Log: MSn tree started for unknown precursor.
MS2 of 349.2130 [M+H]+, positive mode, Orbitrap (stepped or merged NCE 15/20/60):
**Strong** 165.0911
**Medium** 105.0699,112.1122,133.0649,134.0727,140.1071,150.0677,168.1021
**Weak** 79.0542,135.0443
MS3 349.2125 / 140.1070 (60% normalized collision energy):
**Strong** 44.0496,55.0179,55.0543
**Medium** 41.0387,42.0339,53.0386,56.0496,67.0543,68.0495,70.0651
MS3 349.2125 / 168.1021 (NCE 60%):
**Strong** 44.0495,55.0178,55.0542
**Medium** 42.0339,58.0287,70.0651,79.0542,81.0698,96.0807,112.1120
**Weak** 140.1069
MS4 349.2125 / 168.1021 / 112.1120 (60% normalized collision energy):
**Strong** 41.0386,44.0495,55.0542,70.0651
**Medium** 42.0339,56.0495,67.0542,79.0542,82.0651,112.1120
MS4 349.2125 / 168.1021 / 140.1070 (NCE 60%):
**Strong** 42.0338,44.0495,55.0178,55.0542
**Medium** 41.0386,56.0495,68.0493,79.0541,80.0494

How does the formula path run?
C19H29N2O4+, minus C11H15NO3 gives C8H14NO+
C19H29N2O4+, minus C10H15NO2 gives C9H14NO2+, minus C2O2 gives C7H14N+
C19H29N2O4+, minus C10H15NO2 gives C9H14NO2+, minus CO gives C8H14NO+
formula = C19H28N2O4
smiles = COc1ccc(C(C)NC(=O)CN2CCCCCCC2=O)cc1OC
